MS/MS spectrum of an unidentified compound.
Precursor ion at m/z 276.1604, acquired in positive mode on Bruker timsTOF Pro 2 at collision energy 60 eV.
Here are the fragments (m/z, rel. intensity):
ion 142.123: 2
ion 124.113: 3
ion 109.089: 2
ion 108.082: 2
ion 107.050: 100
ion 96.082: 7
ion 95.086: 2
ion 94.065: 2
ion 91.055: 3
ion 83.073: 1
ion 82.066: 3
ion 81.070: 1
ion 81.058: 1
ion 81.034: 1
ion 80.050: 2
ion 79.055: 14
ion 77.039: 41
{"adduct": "[M+H]+", "neutral_mass": "275.1521", "precursor_ion": "C16H22NO3+", "fragments": "107.050 C7H7O+; 96.082 C6H10N+; 91.055 C7H7+; 79.055 C6H7+; 77.039 C6H5+", "diagnostic_ions": "91.055 = benzyl/tropylium, 77.039 = phenyl", "formula": "C16H21NO3", "rdbe": "7", "groups": "amide, phenol, benzene ring, pyrrolidine", "smiles": "O=C(Cc1cccc(O)c1)N1CCC2(CCCOC2)C1"}
